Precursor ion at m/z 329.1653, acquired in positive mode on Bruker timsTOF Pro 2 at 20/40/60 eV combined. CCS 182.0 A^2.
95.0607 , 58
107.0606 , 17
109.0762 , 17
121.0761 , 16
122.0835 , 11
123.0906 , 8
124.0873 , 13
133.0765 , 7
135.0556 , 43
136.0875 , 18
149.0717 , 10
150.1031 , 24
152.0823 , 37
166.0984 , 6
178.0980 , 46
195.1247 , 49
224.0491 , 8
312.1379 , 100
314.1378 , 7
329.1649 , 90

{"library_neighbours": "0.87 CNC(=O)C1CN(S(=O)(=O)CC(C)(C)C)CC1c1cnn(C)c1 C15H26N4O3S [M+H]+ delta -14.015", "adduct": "[M+H]+", "formula": "C14H24N4O3S", "fragments": "312.1379 C14H22N3O3S+, 195.1247 C9H15N4O+, 178.0980 C9H12N3O+, 152.0823 C7H10N3O+, 150.1031 C8H12N3+, 136.0875 C7H10N3+, 135.0556 C7H7N2O+, 95.0607 C5H7N2+", "smiles": "Cn1cc(C2CN(S(=O)(=O)CC(C)(C)C)CC2C(N)=O)cn1"}
